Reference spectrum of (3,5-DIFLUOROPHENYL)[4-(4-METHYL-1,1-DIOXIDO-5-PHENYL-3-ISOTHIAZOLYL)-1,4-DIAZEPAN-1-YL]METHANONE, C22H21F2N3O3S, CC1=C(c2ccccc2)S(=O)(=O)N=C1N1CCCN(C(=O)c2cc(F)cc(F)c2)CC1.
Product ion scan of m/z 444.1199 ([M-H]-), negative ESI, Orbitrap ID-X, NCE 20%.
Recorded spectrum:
444.1228:29
380.1592:96 = C22H20F2N3O-
254.0796:17
247.0553:100
237.0850:14 = C12H11F2N2O-
156.0268:54 = C7H4F2NO-
